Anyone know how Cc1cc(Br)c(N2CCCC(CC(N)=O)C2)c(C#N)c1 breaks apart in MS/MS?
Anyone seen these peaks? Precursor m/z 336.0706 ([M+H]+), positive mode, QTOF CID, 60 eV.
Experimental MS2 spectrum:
+++ (above 30% of base peak): 116.050 [C8H6N+] / 117.058 [C8H7N+] / 144.069 [C9H8N2+] / 169.077 [C11H9N2+] / 180.081 [C13H10N+] / 183.092 [C12H11N2+] / 194.097 [C14H12N+] / 195.095 / 195.976 [C8H7BrN+] / 196.099 [C13H12N2+] / 220.972 [C9H6BrN2+] / 222.987 [C9H8BrN2+] / 261.003 [C12H10BrN2+] / 274.009 [C13H11BrN2+] / 275.019 [C13H12BrN2+]
CCS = 165.4
